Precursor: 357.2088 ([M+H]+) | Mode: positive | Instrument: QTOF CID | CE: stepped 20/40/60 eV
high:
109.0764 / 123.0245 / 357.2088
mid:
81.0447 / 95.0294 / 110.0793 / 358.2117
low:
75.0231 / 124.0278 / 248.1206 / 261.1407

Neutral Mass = 356.2012
Formula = C20H25FN4O
Rdbe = 10
Groups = amide, secondary amine, benzene ring, piperidine, imidazole, aryl fluoride
Smiles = CCn1ccnc1CN(C(=O)c1ccc(F)cc1)C1CC12CCNCC2
